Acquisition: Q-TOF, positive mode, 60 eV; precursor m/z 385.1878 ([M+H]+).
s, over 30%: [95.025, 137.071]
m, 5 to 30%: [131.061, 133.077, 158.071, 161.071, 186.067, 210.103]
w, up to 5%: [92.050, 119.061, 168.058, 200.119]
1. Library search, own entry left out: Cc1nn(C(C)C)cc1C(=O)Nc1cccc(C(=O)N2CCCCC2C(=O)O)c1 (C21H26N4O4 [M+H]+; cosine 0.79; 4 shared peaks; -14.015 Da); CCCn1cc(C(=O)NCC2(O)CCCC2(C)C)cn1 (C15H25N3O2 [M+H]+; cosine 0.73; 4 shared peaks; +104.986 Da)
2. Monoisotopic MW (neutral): 384.1798
3. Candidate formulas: C13H21F5N8 (-1.1 ppm), C20H24N4O4 (+2.0 ppm), C15H24F4N4O3 (+5.4 ppm), C17H34ClFN2S2 (-8.0 ppm), C9H25F4N8O2P (+8.1 ppm); 85 CHNOPSFCl formulas within 10 ppm
4. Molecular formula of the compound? C20H24N4O4
5. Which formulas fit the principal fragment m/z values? 210.103 C13H12N3+; 186.067 C10H8N3O+; 161.071 C9H9N2O+; 158.071 C9H8N3+; 137.071 C7H9N2O+; 133.077 C8H9N2+; 131.061 C8H7N2+; 95.025 C4H3N2O+
6. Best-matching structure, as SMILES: c1c(NC(=O)c2ccn(C(C)C)n2)cccc1C(=O)N1CCCCC1C(=O)O
7. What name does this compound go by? 1-{3-[1-(propan-2-yl)-1H-pyrazole-3-amido]benzoyl}piperidine-2-carboxylic acid
